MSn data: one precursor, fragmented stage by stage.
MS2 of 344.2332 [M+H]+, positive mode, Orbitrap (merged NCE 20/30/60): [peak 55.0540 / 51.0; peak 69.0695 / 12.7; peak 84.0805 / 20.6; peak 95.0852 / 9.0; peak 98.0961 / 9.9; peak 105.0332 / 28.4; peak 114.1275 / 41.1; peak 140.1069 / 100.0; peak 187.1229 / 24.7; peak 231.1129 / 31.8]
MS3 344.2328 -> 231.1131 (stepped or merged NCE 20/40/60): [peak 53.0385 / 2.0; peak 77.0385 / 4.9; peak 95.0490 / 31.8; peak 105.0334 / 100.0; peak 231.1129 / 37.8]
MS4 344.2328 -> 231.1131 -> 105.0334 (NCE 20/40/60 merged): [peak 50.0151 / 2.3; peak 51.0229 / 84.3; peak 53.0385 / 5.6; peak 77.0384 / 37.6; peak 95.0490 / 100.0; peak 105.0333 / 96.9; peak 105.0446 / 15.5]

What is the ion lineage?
C20H30N3O2+ -(C7H15N)-> C13H15N2O2+ -(C6H10N2O)-> C7H5O+
1. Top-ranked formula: C20H29N3O2
2. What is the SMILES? CC(C)C1CCCN1C(=O)NC1CCN(C(=O)c2ccccc2)CC1
